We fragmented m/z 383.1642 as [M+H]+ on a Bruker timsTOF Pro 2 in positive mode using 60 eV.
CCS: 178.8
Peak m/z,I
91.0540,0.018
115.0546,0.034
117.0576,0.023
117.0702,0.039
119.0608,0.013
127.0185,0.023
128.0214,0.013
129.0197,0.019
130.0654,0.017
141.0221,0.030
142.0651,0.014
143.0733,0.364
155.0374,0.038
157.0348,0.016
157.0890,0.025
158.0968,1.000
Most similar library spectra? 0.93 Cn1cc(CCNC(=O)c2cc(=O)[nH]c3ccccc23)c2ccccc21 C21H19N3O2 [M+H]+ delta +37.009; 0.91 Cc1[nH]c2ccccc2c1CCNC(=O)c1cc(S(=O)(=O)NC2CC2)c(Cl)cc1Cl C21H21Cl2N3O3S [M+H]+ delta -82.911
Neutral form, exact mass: 382.1560
What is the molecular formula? C21H23ClN4O
Molecule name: 1-[4-(3-chloropyridin-4-yl)piperazin-1-yl]-2-(1-methyl-1H-indol-3-yl)propan-1-one
Structure, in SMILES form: CC(C(=O)N1CCN(c2ccncc2Cl)CC1)c1cn(C)c2ccccc12
